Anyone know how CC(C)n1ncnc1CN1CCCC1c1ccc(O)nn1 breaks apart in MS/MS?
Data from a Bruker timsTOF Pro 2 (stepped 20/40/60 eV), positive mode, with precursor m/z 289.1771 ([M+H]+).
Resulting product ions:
>30% at m/z 178.098 [C9H12N3O+]	149.072 [C8H9N2O+]	289.179 [C14H21N6O+].
5-30% at m/z 147.056 [C8H7N2O+]	134.048	150.069	161.072 [C9H9N2O+]	193.146 [C10H17N4+]	153.114 [C7H13N4+]	82.066 [C5H8N+]	97.040 [C4H5N2O+].
<5% at m/z 137.071 [C7H9N2O+]	94.066	111.068 [C4H7N4+]	123.056 [C6H7N2O+].
CCS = 164.9
